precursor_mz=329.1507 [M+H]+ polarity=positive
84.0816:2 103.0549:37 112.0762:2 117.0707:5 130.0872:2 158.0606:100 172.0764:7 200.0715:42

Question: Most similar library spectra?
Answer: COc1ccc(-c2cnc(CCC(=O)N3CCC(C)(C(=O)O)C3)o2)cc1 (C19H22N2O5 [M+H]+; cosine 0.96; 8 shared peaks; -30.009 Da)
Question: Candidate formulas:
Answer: C9H22FN6O4P (+3.1 ppm), C18H20N2O4 (+3.4 ppm), C13H26FO6P (-5.1 ppm), C13H20F4N2O3 (+7.4 ppm); 50 CHNOPSFCl formulas within 10 ppm
Question: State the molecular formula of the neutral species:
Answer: C18H20N2O4
Question: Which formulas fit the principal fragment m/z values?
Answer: 200.0715 C12H10NO2+, 172.0764 C11H10NO+, 158.0606 C10H8NO+
Question: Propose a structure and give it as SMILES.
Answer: C(=O)(CCc1ncc(-c2ccccc2)o1)N1CCCC(C(=O)O)C1
Question: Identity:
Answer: 1-[3-(5-phenyl-1,3-oxazol-2-yl)propanoyl]piperidine-3-carboxylic acid
Question: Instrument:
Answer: Bruker timsTOF Pro 2
Question: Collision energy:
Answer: 40 eV
Question: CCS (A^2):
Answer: 178.0
